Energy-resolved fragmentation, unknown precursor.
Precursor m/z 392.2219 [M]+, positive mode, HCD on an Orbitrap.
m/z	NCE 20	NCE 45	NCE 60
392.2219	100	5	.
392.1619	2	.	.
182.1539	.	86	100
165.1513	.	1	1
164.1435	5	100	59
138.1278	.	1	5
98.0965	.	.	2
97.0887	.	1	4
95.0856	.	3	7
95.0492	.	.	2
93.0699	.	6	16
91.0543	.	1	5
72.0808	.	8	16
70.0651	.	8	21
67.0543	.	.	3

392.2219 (C25H30NO3+) dominates at low energy and 182.1539 (C11H20NO+) at high energy.
FRAGMENTS	182.1539 C11H20NO+, 164.1435 C11H18N+, 93.0699 C7H9+, 72.0808 C4H10N+, 70.0651 C4H8N+
FORMULA	C25H30NO3+
NAME	Trospium
SMILES	O=C(OC1CC2CCC(C1)[N+]21CCCC1)C(O)(c1ccccc1)c1ccccc1
